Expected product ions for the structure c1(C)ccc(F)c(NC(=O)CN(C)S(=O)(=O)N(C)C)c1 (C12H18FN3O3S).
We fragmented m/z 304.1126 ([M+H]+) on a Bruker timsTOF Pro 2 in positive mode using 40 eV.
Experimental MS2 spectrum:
strong (>30%): 108.012 [C2H6NO2S+] 124.056 [C7H7FN+]
medium (5-30%): 97.046 [C6H6F+] 104.050 [C7H6N+] 138.072 [C8H9FN+] 139.080 151.054 152.052
